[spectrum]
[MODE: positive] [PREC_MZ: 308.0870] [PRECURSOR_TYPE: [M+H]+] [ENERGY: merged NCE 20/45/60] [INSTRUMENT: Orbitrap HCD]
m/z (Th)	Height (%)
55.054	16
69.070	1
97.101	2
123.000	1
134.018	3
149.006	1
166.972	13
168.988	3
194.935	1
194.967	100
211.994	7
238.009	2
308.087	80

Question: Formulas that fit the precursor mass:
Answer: C16H18ClNOS (-0.1 ppm), C15H18NO2PS (+0.4 ppm), C13H16ClF2NO3 (+3.4 ppm); 24 CHNOPSFCl formulas within 5 ppm
Question: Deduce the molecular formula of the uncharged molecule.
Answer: C16H18ClNOS
Question: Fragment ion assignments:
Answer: 211.994 C9H7ClNOS+, 194.967 C9H4ClOS+, 166.972 C8H4ClS+, 55.054 C4H7+
Question: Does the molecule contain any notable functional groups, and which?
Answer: amide; benzene ring; piperidine; thiophene; aryl chloride
Question: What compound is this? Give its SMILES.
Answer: CC1CCCC(C)N1C(=O)c1sc2ccccc2c1Cl
